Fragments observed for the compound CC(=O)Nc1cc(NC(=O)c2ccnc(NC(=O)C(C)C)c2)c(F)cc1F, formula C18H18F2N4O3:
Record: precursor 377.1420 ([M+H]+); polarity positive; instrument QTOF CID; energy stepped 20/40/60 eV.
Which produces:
>30% at m/z 265.0901,307.1003,377.1421.
5-30% at m/z 93.0452,94.0530,121.0401,289.0898,290.0755.
